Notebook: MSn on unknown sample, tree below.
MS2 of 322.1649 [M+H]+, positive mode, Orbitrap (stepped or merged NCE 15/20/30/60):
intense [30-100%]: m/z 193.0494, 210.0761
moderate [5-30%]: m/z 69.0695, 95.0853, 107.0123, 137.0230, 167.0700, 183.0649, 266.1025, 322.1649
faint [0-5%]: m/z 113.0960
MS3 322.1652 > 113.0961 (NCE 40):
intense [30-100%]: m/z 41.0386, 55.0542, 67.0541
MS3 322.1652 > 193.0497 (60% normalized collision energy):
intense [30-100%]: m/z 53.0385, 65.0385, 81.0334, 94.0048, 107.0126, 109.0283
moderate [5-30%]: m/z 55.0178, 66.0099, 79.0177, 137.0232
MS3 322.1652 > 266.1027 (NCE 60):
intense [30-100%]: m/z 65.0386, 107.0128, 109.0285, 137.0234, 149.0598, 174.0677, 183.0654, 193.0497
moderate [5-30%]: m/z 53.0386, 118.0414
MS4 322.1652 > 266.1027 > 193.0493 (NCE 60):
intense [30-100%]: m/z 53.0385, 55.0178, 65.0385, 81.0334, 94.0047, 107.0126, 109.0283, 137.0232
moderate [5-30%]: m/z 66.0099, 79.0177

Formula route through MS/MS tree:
C17H24NO5+ -(C10H11NO4)-> C7H13O+
C17H24NO5+ -(C7H15NO)-> C10H9O4+
C17H24NO5+ -(C4H8)-> C13H16NO5+ -(C3H7NO)-> C10H9O4+
Deduce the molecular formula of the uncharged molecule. C17H23NO5
Top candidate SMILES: CC1(C)CC(NC(=O)c2cc(OC)c3c(c2)OCCO3)CCO1
